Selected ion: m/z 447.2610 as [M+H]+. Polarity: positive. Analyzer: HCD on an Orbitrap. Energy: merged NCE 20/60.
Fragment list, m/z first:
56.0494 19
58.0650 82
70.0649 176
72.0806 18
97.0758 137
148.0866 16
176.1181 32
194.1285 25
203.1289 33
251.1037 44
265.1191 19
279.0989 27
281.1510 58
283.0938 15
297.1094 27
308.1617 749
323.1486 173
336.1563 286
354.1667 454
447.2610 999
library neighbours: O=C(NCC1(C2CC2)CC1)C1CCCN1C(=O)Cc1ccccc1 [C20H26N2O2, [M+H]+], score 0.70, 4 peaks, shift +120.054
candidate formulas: C24H38N4S2 (-0.1 ppm), C24H30N8O (-1.2 ppm), C23H34F4N2O2 (-4.3 ppm), C18H34F4N4O4 (+4.7 ppm), C22H35N6O2P (-4.9 ppm); 53 CHNOPSFCl formulas within 5 ppm
formula: C24H30N8O
rdbe: 14
class: Organoheterocyclic compounds > Diazinanes > Piperazines
smiles: CN1CCN(c2ccc(Nc3ncc4cc5n(c4n3)C3(CCCCC3)CNC5=O)nc2)CC1
name: Trilaciclib
